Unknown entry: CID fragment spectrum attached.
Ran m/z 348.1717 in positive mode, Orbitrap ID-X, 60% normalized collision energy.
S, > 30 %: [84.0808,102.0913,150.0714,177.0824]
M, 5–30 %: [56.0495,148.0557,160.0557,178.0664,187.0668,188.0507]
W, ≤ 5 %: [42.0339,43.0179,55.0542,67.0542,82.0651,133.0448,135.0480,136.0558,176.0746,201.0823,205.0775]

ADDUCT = [M+H]+
FORMULA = C18H22FN3O3
GROUPS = amide, alcohol, benzene ring, indole, pyrrolidine, aryl fluoride
SMILES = CC(=O)NC(Cc1c[nH]c2cc(F)ccc12)C(=O)N1CCC(CO)C1
